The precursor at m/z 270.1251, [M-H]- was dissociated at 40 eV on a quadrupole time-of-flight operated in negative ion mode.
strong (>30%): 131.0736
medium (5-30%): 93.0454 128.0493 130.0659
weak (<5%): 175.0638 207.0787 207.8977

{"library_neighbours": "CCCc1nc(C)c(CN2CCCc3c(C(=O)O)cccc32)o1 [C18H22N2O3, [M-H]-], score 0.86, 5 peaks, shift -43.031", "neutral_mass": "271.1321", "candidate_formulas": "C15H17N3O2 (+1.1 ppm), C9H23Cl2N5 (-2.5 ppm), C10H18ClN7 (+4.3 ppm), C8H22FN5S2 (+8.5 ppm), C8H22N3O5P (+9.8 ppm); 20 CHNOPSFCl formulas within 10 ppm", "formula": "C15H17N3O2", "fragments": "175.0638 C10H9NO2-, 131.0736 C9H9N-, 130.0659 C9H8N-, 128.0493 C9H6N-, 93.0454 C5H5N2-", "smiles": "Cn1ccc(CN2CCCc3c(C(=O)O)cccc32)n1"}
